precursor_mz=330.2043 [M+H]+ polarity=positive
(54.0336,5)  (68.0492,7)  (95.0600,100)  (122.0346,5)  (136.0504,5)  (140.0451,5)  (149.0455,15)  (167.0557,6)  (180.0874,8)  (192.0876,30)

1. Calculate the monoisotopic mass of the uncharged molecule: 329.1964
2. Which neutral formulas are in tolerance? C16H23N7O (+1.9 ppm), C16H31N3S2 (+3.3 ppm), C15H28ClN5O (-3.7 ppm), C21H25F2N (+4.6 ppm); 9 CHNOPSFCl formulas within 5 ppm
3. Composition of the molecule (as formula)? C16H23N7O
4. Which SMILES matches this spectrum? n1c(N(C)Cc2cnn(C)c2)nc(OC)c2cnn(C(C)(C)C)c12
5. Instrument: Orbitrap ID-X
6. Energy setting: NCE 60
